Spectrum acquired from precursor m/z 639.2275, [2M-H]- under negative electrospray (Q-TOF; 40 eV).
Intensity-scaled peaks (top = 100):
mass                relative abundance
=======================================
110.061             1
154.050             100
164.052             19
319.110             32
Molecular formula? C16H17FN2O4. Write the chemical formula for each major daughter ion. 319.110 C16H16FN2O4-, 164.052 C9H7FNO-, 154.050 C7H8NO3-. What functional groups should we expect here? carboxylic acid, amide, lactam, benzene ring, aryl fluoride. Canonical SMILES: O=C(CCN1C(=O)CCc2cc(F)ccc21)NC1(C(=O)O)CC1. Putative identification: 1-[3-(6-fluoro-2-oxo-1,2,3,4-tetrahydroquinolin-1-yl)propanamido]cyclopropane-1-carboxylic acid.
